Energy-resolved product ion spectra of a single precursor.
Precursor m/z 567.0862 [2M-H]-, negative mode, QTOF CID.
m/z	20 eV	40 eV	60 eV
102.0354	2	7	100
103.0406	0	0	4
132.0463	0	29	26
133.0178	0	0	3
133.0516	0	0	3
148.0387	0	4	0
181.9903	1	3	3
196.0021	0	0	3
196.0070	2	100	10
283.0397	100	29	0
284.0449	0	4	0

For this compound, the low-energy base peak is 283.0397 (C11H11N2O5S-) and the high-energy base peak is 102.0354 (C7H4N-).
Fragments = 283.0397 C11H11N2O5S-, 196.0070 C8H6NO3S-, 132.0463 C8H6NO-, 102.0354 C7H4N-
Formula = C11H12N2O5S
Smiles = COc1cc(C#N)ccc1S(=O)(=O)N(C)CC(=O)O
